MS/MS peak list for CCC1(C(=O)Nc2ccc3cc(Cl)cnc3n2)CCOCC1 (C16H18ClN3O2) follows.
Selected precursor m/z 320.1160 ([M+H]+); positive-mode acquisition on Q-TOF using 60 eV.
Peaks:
67.0554[9]
69.0711[11]
79.0550[3]
80.0633[2]
83.0869[11]
93.0708[15]
95.0860[37]
126.0208[2]
135.9955[9]
163.0067[100]
180.0332[60]
190.0182[4]
Collision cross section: 174.1
